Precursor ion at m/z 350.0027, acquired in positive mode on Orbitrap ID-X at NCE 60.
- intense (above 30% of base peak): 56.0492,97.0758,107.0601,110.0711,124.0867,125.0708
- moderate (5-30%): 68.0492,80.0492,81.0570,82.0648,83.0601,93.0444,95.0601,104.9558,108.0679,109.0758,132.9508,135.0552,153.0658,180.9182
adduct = [M+H]+
formula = C11H12ClN3O4S2
smiles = Cc1c(C(NS(=O)(=O)c2ccc(Cl)s2)C(=O)O)cnn1C
name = 2-(5-chlorothiophene-2-sulfonamido)-2-(1,5-dimethyl-1H-pyrazol-4-yl)acetic acid
